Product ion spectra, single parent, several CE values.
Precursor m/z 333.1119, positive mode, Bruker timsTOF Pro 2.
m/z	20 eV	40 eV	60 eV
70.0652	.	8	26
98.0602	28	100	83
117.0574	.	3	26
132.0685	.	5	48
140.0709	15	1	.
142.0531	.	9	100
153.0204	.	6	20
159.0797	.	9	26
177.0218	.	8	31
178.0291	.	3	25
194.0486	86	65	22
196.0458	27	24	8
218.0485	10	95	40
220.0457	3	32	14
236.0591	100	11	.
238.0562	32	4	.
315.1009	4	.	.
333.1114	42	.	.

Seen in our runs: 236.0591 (C11H11ClN3O+) tops the low-energy scan, 142.0531 (C9H6N2+) tops the high-energy scan.
Question: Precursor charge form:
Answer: [M+H]+
Question: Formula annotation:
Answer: C16H17ClN4O2
Question: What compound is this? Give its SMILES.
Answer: O=C(CC1CCCC(=O)N1)Nc1ccn(-c2ccc(Cl)cc2)n1
